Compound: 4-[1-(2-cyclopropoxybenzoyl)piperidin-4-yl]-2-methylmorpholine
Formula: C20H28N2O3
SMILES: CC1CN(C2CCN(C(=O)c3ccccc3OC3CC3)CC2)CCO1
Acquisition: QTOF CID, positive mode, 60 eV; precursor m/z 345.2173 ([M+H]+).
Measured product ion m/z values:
77.039 59 C6H5+
79.054 16 C6H7+
89.039 3 C7H5+
91.055 38 C7H7+
103.054 15 C8H7+
105.034 37 C7H5O+
105.070 63 C8H9+
107.048 3 C7H7O+
115.055 100 C9H7+
117.070 8 C9H9+
121.029 6 C7H5O2+
131.050 3 C9H7O+
132.055 2
133.029 69 C8H5O2+
133.066 14 C9H9O+
143.050 11 C10H7O+
161.061 3 C10H9O2+
Collision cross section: 176.6
